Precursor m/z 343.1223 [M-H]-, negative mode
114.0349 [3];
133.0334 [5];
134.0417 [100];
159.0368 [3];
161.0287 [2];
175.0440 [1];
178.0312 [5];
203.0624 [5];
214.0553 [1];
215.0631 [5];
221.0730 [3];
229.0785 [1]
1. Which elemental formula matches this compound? C17H17FN4O3
2. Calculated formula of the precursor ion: C17H16FN4O3-
3. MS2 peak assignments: 215.0631 C12H8FN2O-, 203.0624 C11H8FN2O-, 134.0417 C8H5FN-
4. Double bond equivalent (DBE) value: 11
5. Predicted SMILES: Cc1noc(C2C(C)OCCN2C(=O)c2cc3c(F)cccc3[nH]2)n1
6. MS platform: Bruker timsTOF Pro 2
7. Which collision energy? 40 eV
8. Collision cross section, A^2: 182.0
